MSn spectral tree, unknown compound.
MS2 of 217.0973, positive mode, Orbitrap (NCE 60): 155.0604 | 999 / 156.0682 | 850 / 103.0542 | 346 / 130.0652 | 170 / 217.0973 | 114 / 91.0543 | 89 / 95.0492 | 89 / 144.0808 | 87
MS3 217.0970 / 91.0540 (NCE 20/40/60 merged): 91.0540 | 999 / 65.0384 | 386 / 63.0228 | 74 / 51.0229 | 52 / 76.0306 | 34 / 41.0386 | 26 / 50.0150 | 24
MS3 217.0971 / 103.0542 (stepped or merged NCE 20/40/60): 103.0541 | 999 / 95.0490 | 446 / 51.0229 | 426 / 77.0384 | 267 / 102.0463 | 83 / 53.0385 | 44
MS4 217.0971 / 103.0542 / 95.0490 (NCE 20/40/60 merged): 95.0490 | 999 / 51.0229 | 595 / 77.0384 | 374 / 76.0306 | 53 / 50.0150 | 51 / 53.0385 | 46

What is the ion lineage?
C12H13N2O2+, minus C5H6N2O2 gives C7H7+
Q: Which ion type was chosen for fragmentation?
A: [M+H]+
Q: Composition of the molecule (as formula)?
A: C12H12N2O2
Q: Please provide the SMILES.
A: Cc1ccc(-n2nc(C(=O)O)cc2C)cc1
